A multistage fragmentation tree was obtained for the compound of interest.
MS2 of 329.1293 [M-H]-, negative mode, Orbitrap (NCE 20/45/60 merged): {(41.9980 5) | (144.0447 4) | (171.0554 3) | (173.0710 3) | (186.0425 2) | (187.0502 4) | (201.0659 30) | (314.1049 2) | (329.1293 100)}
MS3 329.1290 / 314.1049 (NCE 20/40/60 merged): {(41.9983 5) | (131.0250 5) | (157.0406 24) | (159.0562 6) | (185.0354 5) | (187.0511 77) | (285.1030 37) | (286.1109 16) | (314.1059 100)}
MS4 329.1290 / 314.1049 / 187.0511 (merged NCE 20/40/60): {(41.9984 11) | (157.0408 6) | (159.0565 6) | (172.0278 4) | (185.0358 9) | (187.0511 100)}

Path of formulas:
C21H17N2O2-, minus CH3 gives C20H14N2O2-, minus C10H7 gives C10H7N2O2-
What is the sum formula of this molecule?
C21H18N2O2
Which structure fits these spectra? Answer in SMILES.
CN1C(=O)CCc2cc(NC(=O)c3cccc4ccccc34)ccc21
